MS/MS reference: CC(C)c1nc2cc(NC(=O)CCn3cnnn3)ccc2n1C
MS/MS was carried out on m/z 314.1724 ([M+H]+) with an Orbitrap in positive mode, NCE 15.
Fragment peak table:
INTENSE, > 30 %: 314.172 [C15H20N7O+] 286.166 | MODERATE, 5–30 %: 244.145 [C14H18N3O+] 190.133 [C11H16N3+] | FAINT, ≤ 5 %: 215.129 188.118 [C11H14N3+]
